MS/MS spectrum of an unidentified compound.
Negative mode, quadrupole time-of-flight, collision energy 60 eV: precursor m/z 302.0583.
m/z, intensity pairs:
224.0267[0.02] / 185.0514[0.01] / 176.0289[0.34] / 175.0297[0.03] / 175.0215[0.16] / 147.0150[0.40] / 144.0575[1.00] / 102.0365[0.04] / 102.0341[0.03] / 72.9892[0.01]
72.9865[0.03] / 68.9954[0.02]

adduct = [M-H]-
neutral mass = 303.0653
precursor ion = C12H11F3N3OS-
fragments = 176.0289 C8H6N3S-
formula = C12H12F3N3OS
rdbe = 7
groups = alcohol, thioether, benzene ring, trifluoromethyl
smiles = n1nc(SCC(O)CC(F)(F)F)[nH]c1-c1ccccc1
